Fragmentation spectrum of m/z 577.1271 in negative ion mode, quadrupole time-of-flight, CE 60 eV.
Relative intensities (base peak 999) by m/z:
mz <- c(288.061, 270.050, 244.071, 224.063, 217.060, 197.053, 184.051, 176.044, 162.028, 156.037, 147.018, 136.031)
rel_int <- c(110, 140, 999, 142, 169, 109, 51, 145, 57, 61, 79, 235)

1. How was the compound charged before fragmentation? [2M-H]-
2. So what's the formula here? C11H10F3N3O3
3. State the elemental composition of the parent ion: C22H19F6N6O6-
4. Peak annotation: 244.071 C10H9F3N3O-; 217.060 C9H8F3N2O-; 136.031 C6H3FN3-
5. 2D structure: n1ccc(C(F)(F)F)nc1CNC(=O)C1CC1C(=O)O
